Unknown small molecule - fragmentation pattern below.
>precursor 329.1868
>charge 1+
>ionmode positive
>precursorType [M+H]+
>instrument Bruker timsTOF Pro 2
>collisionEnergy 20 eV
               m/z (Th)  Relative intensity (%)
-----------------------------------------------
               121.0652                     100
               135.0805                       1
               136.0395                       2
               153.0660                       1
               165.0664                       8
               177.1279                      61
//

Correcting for [M+H]+, the parent compound comes out at 329.1868 - 1.0073 = 328.1795 Da.
Got 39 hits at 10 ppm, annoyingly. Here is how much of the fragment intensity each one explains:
C16H25FN2O4 -1.0 ppm, 100%
C19H24N2O3 +2.5 ppm, 100%
C13H25N6O2P +5.7 ppm, 100%
C12H21FN8O2 +7.2 ppm, 100%
Rather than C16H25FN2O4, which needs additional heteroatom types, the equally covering C19H24N2O3 is selected (+2.5 ppm, RDBE 9).
Explained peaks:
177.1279 C12H17O+, loss of C7H8N2O2
165.0664 C8H9N2O2+, loss of C11H16O
121.0652 C8H9O+, loss of C11H16N2O2
Matched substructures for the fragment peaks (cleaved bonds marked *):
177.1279 *Cc1ccc(C)cc1OC(C)CC
165.0664 *CNC(=O)c1c[nH]c(C)cc1=O
121.0652 *Cc1ccc(C)cc1O*
Spectrum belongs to N-{[2-(butan-2-yloxy)-4-methylphenyl]methyl}-6-methyl-4-oxo-1,4-dihydropyridine-3-carboxamide (C19H24N2O3); structure given as CCC(C)Oc1cc(C)ccc1CNC(=O)c1c[nH]c(C)cc1=O.
